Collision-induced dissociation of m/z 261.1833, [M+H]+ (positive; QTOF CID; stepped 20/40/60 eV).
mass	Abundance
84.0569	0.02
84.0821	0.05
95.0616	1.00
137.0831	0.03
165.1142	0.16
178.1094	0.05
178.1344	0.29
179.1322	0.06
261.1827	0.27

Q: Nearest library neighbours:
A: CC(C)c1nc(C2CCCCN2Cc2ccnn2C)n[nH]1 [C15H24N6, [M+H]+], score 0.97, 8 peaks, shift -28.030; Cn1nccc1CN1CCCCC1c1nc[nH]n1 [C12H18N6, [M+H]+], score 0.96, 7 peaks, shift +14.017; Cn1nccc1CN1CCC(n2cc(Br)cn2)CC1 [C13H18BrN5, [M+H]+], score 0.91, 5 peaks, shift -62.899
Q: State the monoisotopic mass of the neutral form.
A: 260.1749
Q: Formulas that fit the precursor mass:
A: C10H21FN6O (-0.2 ppm), C13H20N6 (+4.1 ppm), C17H24O2 (-6.2 ppm); 7 CHNOPSFCl formulas within 10 ppm
Q: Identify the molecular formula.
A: C13H20N6
Q: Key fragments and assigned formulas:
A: 178.1344 C10H16N3+, 165.1142 C8H13N4+, 137.0831 C6H9N4+, 95.0616 C5H7N2+, 84.0821 C5H10N+
Q: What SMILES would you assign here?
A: Cc1nc(C2CCCCN2Cc2ccnn2C)n[nH]1
